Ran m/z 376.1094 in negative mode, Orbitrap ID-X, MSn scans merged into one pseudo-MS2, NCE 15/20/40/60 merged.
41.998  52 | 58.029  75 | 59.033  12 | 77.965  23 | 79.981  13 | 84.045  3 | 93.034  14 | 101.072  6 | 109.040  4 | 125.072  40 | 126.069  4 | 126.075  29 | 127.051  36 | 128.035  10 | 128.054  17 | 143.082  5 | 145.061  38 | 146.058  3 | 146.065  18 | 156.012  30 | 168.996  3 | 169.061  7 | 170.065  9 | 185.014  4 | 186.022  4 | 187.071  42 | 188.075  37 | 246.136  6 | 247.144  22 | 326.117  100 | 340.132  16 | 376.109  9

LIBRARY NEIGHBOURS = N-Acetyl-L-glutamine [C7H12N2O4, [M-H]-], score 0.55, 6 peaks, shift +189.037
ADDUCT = [M+Cl]-
CANDIDATE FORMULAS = C10H21ClF5N5 (-1.7 ppm), C15H23N3O4S (-2.7 ppm), C14H26F2NO2PS (+2.9 ppm), C14H21FN5O2P (-5.0 ppm); 28 CHNOPSFCl formulas within 5 ppm
FORMULA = C15H23N3O4S
PRECURSOR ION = C15H23ClN3O4S-
FRAGMENTS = 340.132 C15H22N3O4S-, 326.117 C14H20N3O4S-, 247.144 C14H19N2O2-, 156.012 C6H6NO2S-, 125.072 C6H9N2O-, 77.965 NO2S-, 58.029 C2H4NO-, 41.998 CNO-
CLASS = Benzene and substituted derivatives / Benzenesulfonamides
GROUPS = amide; methoxy; tertiary amine; sulfonamide; benzene ring; pyrrolidine
SMILES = CCN1CCCC1CNC(=O)c1cc(S(N)(=O)=O)ccc1OC
NAME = Levosulpiride
